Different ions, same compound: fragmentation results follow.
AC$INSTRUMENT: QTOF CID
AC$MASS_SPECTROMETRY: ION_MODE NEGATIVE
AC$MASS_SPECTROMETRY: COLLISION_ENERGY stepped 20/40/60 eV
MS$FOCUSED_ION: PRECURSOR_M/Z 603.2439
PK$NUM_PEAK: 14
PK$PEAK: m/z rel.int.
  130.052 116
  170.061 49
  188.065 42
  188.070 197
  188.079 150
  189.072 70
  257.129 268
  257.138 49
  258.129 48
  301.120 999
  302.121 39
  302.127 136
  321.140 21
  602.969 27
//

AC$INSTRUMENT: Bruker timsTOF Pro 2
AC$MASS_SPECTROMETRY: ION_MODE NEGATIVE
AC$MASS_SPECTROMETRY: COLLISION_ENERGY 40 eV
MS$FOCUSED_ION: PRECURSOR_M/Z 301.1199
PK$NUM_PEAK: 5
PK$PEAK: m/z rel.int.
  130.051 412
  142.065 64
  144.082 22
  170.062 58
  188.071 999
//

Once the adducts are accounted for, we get 302.1256 from 603.2439 as [2M-H]-, 302.1272 from 301.1199 as [M-H]-.
Formula	C16H18N2O4
Fragments	from the [2M-H]- precursor, 301.120 C16H17N2O4-; 257.129 C15H17N2O2-; 170.061 C11H8NO-; 130.052 C5H8NO3-
Smiles	O=C(O)C1COCCN1C(=O)CCc1ccc2[nH]ccc2c1
